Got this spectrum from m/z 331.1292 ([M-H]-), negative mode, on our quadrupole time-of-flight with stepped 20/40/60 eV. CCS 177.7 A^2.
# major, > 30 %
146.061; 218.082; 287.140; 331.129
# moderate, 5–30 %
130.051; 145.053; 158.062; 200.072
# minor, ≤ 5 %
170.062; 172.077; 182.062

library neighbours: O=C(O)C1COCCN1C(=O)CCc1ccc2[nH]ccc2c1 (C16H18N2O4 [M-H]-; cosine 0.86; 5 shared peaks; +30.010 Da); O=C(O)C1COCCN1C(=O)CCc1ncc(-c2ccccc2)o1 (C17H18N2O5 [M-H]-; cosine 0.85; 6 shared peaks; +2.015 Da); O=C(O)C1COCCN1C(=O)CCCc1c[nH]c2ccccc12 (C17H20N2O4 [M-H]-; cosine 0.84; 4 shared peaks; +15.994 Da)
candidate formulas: C17H20N2O5 (-2.2 ppm), C13H16F4N6 (-2.4 ppm), C21H20N2S (+5.3 ppm), C9H25ClN6O3S (-9.8 ppm); 62 CHNOPSFCl formulas within 10 ppm
formula: C17H20N2O5
smiles: O=C1Cc2cc(CCCC(=O)N3CCOCC3C(=O)O)ccc2N1
